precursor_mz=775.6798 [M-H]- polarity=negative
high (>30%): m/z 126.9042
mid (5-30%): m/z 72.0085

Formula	C15H11I4NO4
Fragments	72.0085 C2H2NO2-
Name	L-thyroxine
Smiles	C(N)(Cc1cc(I)c(Oc2cc(I)c(O)c(I)c2)c(I)c1)C(=O)O
Reported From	Homo sapiens
Instrument	Orbitrap ID-X
Collision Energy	NCE 20%
